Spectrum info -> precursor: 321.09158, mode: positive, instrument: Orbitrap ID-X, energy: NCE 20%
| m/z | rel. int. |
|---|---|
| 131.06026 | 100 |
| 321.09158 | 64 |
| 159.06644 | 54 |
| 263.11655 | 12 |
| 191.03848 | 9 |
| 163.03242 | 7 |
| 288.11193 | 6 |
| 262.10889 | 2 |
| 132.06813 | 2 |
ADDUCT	[M+H]+
CANDIDATE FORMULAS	C16H12N6S (-0.3 ppm), C11H19ClF2O6 (+1.5 ppm), C20H13FO3 (-1.8 ppm), C11H15F2N4O3P (-2.1 ppm), C7H21ClN6O2S2 (-4.0 ppm); 41 CHNOPSFCl formulas within 5 ppm
FORMULA	C16H12N6S
FRAGMENTS	191.03848 C8H7N4S+, 163.03242 C8H7N2S+, 159.06644 C8H7N4+, 131.06026 C8H7N2+
SMILES	c1ccc2[nH]c(CSc3n[nH]c4nc5ccccc5n34)nc2c1
